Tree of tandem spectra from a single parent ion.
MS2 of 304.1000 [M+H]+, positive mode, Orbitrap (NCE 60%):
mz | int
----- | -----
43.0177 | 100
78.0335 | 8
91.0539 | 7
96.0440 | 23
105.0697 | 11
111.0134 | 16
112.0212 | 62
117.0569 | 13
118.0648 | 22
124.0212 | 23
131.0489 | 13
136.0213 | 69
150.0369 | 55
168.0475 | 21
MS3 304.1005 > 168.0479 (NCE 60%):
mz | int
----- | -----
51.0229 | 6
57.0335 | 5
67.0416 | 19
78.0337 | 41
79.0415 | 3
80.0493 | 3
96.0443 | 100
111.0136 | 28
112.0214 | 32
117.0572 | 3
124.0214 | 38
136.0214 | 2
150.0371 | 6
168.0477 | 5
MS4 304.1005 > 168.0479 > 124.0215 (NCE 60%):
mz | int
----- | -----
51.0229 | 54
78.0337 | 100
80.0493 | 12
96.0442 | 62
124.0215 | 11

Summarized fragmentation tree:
C16H18NO3S+ -(C8H8O2)-> C8H10NOS+ -(C2H4O)-> C6H6NS+
Formula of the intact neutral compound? C16H17NO3S. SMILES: CC(=O)c1ccc(OCC(O)CSc2ccccn2)cc1.
